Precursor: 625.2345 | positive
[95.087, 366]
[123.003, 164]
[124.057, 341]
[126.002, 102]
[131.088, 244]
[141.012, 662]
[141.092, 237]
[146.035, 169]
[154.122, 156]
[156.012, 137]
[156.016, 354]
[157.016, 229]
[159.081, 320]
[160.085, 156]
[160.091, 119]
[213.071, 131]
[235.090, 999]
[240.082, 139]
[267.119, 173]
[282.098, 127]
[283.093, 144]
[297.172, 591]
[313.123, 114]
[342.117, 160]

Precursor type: [2M+H]+. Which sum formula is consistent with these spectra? C14H20N2O4S. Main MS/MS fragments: 235.090 C12H15N2OS+; 141.012 C5H5N2OS+; 95.087 C7H11+. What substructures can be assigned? carboxylic acid, amide, methoxy, thiazole. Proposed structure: COCc1ncsc1C(=O)NC1(C(=O)O)CCCCCC1. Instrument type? Bruker timsTOF Pro 2. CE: 60 eV. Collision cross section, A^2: 240.7.
